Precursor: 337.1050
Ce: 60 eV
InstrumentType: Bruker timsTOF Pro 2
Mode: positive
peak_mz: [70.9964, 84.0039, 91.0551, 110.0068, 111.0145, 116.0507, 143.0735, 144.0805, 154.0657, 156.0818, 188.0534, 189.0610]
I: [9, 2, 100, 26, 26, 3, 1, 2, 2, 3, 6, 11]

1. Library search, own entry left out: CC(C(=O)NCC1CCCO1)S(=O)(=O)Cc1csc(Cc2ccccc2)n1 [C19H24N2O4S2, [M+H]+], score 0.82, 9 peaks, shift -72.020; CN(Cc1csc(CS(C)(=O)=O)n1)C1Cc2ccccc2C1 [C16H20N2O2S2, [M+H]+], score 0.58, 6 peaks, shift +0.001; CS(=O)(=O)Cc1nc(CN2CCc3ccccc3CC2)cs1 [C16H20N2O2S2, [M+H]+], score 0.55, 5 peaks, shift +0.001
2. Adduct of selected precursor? [M+H]+
3. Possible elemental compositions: C15H20Cl2F2N2 (+1.7 ppm), C8H13F5N6O3 (+2.4 ppm), C16H20N2O2S2 (+3.3 ppm), C10H17ClN6O5 (+8.4 ppm), C16H14F6O (+8.4 ppm); 93 CHNOPSFCl formulas within 10 ppm
4. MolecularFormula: C16H20N2O2S2
5. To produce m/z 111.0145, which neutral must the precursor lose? C11H16NO2S
6. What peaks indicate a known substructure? 91.0551 = benzyl/tropylium
7. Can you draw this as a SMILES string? CCCNC(=O)CS(=O)Cc1csc(Cc2ccccc2)n1
